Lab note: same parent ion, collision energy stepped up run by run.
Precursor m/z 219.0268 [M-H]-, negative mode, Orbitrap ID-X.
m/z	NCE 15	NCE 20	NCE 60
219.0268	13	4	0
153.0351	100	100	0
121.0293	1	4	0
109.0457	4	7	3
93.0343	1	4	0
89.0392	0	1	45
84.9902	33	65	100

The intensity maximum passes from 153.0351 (C8H6FO2-) at low energy to 84.9902 (CF3O-) at high energy.
1. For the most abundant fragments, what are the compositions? 153.0351 C8H6FO2-, 89.0392 C7H5-, 84.9902 CF3O-
2. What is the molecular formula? C9H7F3O3
3. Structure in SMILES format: O=C(O)c1ccc(COC(F)(F)F)cc1
4. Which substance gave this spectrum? 4-[(TRIFLUOROMETHOXY)METHYL]BENZOIC ACID
